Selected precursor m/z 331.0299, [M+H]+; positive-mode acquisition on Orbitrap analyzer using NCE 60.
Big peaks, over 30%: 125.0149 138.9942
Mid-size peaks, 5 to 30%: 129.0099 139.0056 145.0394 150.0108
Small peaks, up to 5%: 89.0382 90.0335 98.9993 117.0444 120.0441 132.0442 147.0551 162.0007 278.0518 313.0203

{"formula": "C16H11ClN2O2S", "groups": "ketone, thioether, benzene ring, pyrimidine, aryl chloride", "smiles": "O=C(CSc1nc(=O)c2ccccc2[nH]1)c1ccc(Cl)cc1"}
